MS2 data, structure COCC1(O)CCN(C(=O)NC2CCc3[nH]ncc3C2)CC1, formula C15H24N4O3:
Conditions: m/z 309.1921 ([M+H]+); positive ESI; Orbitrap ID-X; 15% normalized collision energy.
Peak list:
96.081 17 C6H10N+
128.107 24 C7H14NO+
138.102 3 C7H12N3+
146.117 100 C7H16NO2+
291.182 7 C15H23N4O2+
309.192 14 C15H25N4O3+
